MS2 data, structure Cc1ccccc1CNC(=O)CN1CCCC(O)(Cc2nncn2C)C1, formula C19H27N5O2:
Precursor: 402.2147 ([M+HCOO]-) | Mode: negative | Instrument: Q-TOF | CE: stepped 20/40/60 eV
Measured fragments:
m/z:81.0336, RelativeIntensity:3;
m/z:162.0922, RelativeIntensity:31;
m/z:259.1454, RelativeIntensity:100;
m/z:356.2099, RelativeIntensity:20;
m/z:402.2129, RelativeIntensity:2
